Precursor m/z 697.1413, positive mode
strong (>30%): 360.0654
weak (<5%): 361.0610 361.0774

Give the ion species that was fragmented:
[2M+Na]+
Elemental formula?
C16H17Cl2N3O
Any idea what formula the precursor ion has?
C32H34Cl4N6NaO2+
Instrument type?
Bruker timsTOF Pro 2
Collision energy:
stepped 20/40/60 eV
CCS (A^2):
241.9
